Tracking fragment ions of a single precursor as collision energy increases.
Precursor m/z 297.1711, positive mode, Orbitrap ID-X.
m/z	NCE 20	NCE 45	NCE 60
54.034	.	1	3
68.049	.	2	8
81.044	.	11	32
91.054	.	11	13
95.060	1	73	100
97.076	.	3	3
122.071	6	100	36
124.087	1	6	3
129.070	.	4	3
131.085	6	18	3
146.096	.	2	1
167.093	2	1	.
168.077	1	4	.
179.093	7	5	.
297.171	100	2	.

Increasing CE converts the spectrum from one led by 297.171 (C17H21N4O+) to one led by 95.060 (C5H7N2+).
adduct: [M+H]+
formula: C17H20N4O
smiles: c1(NC)nc(C)cc(C(=O)N2CCC(c3ccccc3)C2)n1
